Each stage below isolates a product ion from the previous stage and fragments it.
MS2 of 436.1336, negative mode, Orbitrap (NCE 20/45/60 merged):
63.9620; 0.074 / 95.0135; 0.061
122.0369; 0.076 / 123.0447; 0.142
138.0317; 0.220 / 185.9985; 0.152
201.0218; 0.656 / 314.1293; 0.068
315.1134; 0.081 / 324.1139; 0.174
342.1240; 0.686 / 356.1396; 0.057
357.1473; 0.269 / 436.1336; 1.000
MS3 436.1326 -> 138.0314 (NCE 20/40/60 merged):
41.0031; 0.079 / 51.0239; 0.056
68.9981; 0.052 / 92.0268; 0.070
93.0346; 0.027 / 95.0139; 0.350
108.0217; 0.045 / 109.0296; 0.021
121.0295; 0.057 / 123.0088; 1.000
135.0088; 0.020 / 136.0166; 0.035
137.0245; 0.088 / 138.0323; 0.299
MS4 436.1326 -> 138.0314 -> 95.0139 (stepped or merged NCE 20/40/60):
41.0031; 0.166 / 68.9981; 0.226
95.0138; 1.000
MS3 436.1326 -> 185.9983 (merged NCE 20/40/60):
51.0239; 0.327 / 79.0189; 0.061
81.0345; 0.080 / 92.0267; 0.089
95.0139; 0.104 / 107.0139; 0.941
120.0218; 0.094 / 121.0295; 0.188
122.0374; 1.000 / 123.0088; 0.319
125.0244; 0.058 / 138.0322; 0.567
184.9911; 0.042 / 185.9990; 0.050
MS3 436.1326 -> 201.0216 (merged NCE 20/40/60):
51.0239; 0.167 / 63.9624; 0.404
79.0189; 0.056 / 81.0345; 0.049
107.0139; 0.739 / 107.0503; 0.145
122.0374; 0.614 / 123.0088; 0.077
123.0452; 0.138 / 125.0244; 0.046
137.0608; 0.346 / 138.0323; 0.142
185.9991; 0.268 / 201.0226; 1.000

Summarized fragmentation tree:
C23H22N3O4S- -(C15H13N3)-> C8H9O4S-
1. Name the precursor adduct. [M-H]-
2. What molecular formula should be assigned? C23H23N3O4S
3. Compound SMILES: COc1ccc(S(=O)(=O)Nc2cc(-c3cn4ccc(C)cc4n3)ccc2C)cc1OC
4. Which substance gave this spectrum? 3,4-DIMETHOXY-N-(2-METHYL-5-{7-METHYLIMIDAZO[1,2-A]PYRIDIN-2-YL}PHENYL)BENZENE-1-SULFONAMIDE
